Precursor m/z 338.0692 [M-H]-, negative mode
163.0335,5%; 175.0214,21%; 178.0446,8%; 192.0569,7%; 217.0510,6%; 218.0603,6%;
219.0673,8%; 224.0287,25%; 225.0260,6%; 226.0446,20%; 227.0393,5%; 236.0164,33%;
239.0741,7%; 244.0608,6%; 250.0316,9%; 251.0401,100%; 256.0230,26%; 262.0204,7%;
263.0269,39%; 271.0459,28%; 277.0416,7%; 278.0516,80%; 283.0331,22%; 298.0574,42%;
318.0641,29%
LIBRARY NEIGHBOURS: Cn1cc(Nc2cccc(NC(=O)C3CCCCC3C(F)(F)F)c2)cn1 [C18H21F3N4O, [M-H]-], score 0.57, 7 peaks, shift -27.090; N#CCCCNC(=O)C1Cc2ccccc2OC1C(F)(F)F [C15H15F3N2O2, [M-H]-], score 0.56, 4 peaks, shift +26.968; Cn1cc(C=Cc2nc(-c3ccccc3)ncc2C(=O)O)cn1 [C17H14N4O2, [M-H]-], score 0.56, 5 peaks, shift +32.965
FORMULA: C14H12F3N5S
PRECURSOR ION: C14H11F3N5S-
FRAGMENTS: 318.0641 C14H10F2N5S-; 298.0574 C14H9FN5S-; 283.0331 C13H6FN5S-; 278.0516 C14H8N5S-; 251.0401 C13H7N4S-; 227.0393 C11H7N4S-; 178.0446 C8H8N3S-; 163.0335 C8H7N2S-
NEUTRAL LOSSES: FH (hydrogen fluoride) to 318.0641
SMILES: CCc1cc2c(NCc3ncc(C(F)(F)F)cn3)ncnc2s1
NAME: 6-ethyl-N-{[5-(trifluoromethyl)pyrimidin-2-yl]methyl}thieno[2,3-d]pyrimidin-4-amine
INSTRUMENT: Bruker timsTOF Pro 2
COLLISION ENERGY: 40 eV
CCS: 176.3
